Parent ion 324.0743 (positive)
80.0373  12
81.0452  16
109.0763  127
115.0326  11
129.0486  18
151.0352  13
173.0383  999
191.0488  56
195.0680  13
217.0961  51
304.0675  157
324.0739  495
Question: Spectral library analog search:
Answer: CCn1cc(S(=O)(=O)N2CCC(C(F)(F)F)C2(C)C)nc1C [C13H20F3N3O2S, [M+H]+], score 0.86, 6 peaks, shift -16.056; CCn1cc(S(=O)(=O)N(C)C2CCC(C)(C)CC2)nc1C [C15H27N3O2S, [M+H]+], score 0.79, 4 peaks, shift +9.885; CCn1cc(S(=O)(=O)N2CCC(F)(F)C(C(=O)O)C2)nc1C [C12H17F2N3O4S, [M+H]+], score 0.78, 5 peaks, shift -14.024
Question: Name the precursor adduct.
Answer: [M+H]+
Question: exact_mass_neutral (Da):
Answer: 323.0664
Question: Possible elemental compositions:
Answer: C14H14ClN3O4 (-0.8 ppm), C10H12F3N5O2S (+2.0 ppm), C7H10F5N5O4 (+5.4 ppm), C12H19ClFN3S2 (-7.0 ppm), C7H16F3N5O2S2 (-8.4 ppm); 74 CHNOPSFCl formulas within 10 ppm
Question: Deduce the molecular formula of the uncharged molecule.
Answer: C10H12F3N5O2S
Question: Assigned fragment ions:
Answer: 304.0675 C10H12F2N5O2S+, 173.0383 C6H9N2O2S+, 109.0763 C6H9N2+
Question: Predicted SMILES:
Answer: CCn1cc(S(=O)(=O)Nc2c[nH]nc2C(F)(F)F)nc1C
Question: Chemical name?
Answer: 1-ethyl-2-methyl-N-[3-(trifluoromethyl)-1H-pyrazol-4-yl]-1H-imidazole-4-sulfonamide
Question: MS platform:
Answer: Bruker timsTOF Pro 2
Question: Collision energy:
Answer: stepped 20/40/60 eV
Question: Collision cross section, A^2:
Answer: 163.3
